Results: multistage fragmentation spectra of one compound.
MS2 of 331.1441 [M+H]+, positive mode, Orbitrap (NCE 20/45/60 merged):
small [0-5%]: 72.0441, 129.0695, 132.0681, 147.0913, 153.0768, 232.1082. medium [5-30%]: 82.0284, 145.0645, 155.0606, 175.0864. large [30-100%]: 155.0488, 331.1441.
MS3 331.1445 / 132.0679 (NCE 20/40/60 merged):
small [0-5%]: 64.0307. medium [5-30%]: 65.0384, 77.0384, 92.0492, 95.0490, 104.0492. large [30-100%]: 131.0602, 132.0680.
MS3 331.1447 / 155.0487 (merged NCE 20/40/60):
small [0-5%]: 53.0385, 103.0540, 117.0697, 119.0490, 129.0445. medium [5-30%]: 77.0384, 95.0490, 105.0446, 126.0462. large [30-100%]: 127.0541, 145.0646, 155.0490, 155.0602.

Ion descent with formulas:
C21H19N2O2+, minus C13H11O2 gives C8H8N2+
C21H19N2O2+, minus C10H12N2O gives C11H7O+
{"formula": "C21H18N2O2", "smiles": "CN1C(=O)CCc2cc(NC(=O)c3cccc4ccccc34)ccc21"}
